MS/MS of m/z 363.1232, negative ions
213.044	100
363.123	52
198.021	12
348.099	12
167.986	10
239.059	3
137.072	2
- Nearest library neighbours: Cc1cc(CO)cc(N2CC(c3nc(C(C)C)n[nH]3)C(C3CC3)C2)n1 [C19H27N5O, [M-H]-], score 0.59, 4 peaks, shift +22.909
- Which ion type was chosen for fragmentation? [M-H]-
- Formulas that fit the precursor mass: C17H21ClN4O3 (+0.7 ppm), C13H25ClF3N2O2P (+2.9 ppm), C15H20N6O3S (-3.5 ppm), C23H16N4O (-5.3 ppm), C11H23ClF2N4O5 (-5.6 ppm); 108 CHNOPSFCl formulas within 10 ppm
- Deduce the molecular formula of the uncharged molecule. C17H21ClN4O3
- Compound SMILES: COc1ccc(NC(=O)CN2CCCC(c3nc(C)no3)C2)cc1Cl
- Instrument: Bruker timsTOF Pro 2
- Energy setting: 20 eV
- Collision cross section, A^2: 195.5
